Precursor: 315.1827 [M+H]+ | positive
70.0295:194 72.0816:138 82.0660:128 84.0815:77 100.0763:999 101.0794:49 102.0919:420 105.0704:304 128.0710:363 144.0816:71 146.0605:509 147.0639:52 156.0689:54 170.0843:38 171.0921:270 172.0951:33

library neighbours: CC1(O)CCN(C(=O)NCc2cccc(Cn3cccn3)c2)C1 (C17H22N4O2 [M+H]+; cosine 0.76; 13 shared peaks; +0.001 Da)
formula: C17H22N4O2
precursor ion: C17H23N4O2+
diagnostic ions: 100.0763 = methylene-morpholinium
smiles: c1ccc(Cn2cccn2)cc1CNC(=O)N1CCOC(C)C1
instrument: Bruker timsTOF Pro 2
collision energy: 40 eV
ccs: 173.5
